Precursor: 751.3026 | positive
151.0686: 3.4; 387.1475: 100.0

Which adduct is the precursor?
[2M+Na]+
Neutral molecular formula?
C17H24N4O3S
Formula, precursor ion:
C34H48N8NaO6S2+
Instrument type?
Bruker timsTOF Pro 2
Collision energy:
40 eV
Collision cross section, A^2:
277.5
